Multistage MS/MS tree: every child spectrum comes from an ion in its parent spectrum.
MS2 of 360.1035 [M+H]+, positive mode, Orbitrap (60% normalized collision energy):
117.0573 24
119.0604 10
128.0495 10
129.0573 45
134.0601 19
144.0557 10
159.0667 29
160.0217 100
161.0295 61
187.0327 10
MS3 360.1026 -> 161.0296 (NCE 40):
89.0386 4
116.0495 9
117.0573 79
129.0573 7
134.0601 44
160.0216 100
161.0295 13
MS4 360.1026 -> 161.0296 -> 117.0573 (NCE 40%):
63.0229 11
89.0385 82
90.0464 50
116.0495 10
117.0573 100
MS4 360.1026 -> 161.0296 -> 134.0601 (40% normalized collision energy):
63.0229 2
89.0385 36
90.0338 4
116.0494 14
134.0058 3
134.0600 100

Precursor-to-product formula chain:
C18H14N7S+ -(C9H7N6)-> C9H7NS+ -(CS)-> C8H7N+
formula	C18H13N7S
smiles	Cn1cc(-c2ccc3nnc(Sc4ccc5ncccc5c4)n3n2)cn1
